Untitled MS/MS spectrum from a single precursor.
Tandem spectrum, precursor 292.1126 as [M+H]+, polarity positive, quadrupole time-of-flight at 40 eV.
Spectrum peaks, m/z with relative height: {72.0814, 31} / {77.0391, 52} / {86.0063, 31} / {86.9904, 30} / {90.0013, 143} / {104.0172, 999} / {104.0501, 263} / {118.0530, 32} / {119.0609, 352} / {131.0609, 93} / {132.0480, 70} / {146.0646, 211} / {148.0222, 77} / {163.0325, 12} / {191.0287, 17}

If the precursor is [M+H]+, then M = 292.1126 - 1.0073 = 291.1053 Da.
Searched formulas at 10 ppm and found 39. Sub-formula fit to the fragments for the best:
C11H18FN3O3S +0.1 ppm, 92%
C12H22NO3PS -1.6 ppm, 77%
C6H19ClFN7OS +3.1 ppm, 86%
C14H17N3O2S +4.0 ppm, 100%
C11H21N3O2S2 -7.5 ppm, 65%
Preferred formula C14H17N3O2S -- +4.0 ppm, RDBE 8, strongest fragment support.
Fragment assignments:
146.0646 C6H12NOS+, loss of C8H6N2O
131.0609 C8H7N2+, loss of C6H11NO2S
119.0609 C7H7N2+, loss of C7H11NO2S
104.0172 C3H6NOS+, loss of C11H12N2O
90.0013 C2H4NOS+, loss of C12H14N2O
Portions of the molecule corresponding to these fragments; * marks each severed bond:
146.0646 *CSCC(=O)NC(C)C
104.0172 *CSCC(=O)N*
90.0013 *NC(=O)CS*
The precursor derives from 2-{[(3-phenyl-1,2,4-oxadiazol-5-yl)methyl]sulfanyl}-N-(propan-2-yl)acetamide (C14H17N3O2S), SMILES CC(C)NC(=O)CSCc1nc(-c2ccccc2)no1.
